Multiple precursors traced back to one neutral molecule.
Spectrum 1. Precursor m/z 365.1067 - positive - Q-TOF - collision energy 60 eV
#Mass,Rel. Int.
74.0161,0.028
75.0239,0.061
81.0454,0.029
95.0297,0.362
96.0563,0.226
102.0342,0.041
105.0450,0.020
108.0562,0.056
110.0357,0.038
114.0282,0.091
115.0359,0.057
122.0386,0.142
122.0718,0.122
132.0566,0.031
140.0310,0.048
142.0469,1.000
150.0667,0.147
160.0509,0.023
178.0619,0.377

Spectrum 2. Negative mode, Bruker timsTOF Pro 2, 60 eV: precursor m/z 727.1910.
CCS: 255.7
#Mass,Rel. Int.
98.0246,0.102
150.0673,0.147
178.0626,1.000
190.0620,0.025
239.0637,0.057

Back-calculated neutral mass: 364.0994 from 365.1067 as [M+H]+, 364.0991 from 727.1910 as [2M-H]-.
Question: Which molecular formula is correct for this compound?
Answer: C16H14F2N4O4
Question: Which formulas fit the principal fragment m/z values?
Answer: from the [M+H]+ precursor, 150.0667 C7H8N3O+, 142.0469 C7H6F2N+, 122.0718 C6H8N3+, 122.0386 C7H5FN+, 95.0297 C6H4F+
Question: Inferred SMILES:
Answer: O=C(O)Cn1ccc(NC(=O)C2CC(=O)N(c3ccc(F)cc3F)C2)n1
